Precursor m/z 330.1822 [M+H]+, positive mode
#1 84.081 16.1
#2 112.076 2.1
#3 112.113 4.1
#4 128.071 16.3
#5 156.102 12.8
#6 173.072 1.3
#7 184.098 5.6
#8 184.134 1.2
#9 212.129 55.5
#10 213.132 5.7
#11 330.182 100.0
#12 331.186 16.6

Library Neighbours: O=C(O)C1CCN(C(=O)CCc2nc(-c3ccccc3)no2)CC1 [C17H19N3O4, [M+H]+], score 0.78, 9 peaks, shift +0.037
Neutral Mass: 329.1739
Candidate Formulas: C10H25ClFN7O2 (+2.1 ppm), C18H23N3O3 (+3.0 ppm), C12H24N7O2P (+6.1 ppm), C13H29F2N3S2 (-6.6 ppm); 34 CHNOPSFCl formulas within 10 ppm
Formula: C18H23N3O3
Precursor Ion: C18H24N3O3+
Smiles: c1ccc2ncn(CCC(=O)N3CCCC(C(=O)OCC)C3)c2c1
Instrument: Bruker timsTOF Pro 2
Collision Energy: stepped 20/40/60 eV
Ccs: 175.5
